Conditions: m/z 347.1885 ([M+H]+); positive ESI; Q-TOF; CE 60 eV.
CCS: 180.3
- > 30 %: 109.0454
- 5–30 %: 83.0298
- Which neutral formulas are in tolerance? C18H23FN4O2 (+2.1 ppm), C18H31FOS2 (+3.4 ppm), C19H32Cl2O (-5.2 ppm), C21H22N4O (+5.4 ppm), C11H28FN4O5P (+8.9 ppm); 46 CHNOPSFCl formulas within 10 ppm
- Which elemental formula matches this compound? C18H23FN4O2
- Determine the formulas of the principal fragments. 109.0454 C7H6F+
- Which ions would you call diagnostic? 109.0454 = fluorobenzyl
- Give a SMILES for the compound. Cc1cc(CNC(=O)NC2CCN(Cc3ccc(F)cc3)CC2)on1
